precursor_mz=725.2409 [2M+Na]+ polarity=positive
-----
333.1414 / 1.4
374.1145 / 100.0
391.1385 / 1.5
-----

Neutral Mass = 351.1253
Formula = C16H21N3O4S
Fragments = 374.1145 C16H21N3NaO4S+
Instrument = Bruker timsTOF Pro 2
Collision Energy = stepped 20/40/60 eV
Ccs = 263.8
